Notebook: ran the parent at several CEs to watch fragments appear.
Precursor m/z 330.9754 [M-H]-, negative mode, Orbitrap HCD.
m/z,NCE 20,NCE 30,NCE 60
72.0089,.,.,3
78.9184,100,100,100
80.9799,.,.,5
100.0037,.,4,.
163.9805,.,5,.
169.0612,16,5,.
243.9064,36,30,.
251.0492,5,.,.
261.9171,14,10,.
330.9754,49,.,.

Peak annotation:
243.9064 C7H3BrNO2S-; 169.0612 C7H9N2O3-; 78.9184 Br-
Write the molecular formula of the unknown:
C11H13BrN2O3S
Top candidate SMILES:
Brc1cc(C(=O)NCC(=O)N2CCOCC2)cs1
